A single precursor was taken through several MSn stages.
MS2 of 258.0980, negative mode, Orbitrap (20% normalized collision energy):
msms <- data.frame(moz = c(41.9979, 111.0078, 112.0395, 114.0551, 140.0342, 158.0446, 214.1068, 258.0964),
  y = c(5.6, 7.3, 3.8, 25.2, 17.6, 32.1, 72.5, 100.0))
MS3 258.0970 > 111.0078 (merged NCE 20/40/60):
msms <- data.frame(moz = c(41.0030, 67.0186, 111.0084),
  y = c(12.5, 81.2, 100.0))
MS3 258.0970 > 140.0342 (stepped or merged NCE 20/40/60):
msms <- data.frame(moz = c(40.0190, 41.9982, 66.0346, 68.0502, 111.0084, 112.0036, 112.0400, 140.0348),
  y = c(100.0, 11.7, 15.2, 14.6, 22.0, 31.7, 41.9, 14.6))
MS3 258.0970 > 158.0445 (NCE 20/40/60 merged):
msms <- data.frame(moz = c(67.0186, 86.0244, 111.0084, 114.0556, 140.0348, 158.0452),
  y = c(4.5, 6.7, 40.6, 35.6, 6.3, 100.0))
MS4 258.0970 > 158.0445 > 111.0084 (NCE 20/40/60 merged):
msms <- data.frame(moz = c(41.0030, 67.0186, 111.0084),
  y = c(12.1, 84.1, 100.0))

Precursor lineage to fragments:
C11H16NO6- -(C6H13NO3)-> C5H3O3-
1. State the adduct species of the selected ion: [M-H]-
2. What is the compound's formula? C11H17NO6
3. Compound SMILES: C1CC(C(=O)O)C(C(=O)O)N1C(=O)OC(C)(C)C
